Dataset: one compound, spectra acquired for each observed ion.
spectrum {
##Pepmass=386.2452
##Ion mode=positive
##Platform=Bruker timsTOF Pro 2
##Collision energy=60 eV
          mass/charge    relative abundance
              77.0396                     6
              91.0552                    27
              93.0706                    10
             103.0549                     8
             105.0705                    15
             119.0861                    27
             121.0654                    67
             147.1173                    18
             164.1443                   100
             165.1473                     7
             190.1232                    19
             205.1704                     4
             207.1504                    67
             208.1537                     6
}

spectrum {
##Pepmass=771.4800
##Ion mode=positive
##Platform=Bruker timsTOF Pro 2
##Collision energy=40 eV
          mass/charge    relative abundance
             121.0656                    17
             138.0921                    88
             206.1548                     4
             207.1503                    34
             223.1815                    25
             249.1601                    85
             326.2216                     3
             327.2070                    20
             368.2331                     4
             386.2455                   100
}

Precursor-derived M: 385.2379 from 386.2452 as [M+H]+, 385.2364 from 771.4800 as [2M+H]+.
formula: C22H31N3O3
fragments: from the [2M+H]+ precursor, 386.2455 C22H32N3O3+, 249.1601 C14H21N2O2+, 223.1815 C13H23N2O+, 207.1503 C12H19N2O+, 138.0921 C8H12NO+
smiles: CC(=O)NC1(CNC(=O)NCCc2ccc(O)cc2)C2CC3CC(C2)CC1C3
